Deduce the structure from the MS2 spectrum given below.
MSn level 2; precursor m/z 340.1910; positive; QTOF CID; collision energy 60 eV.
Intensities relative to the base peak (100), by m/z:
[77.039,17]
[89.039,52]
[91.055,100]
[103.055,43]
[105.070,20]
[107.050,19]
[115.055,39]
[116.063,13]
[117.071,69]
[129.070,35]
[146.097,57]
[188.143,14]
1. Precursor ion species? [M+H]+
2. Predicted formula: C21H25NO3
3. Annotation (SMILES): c1cccc(C2CCN(C(=O)C(C)Oc3cccc(CO)c3)CC2)c1
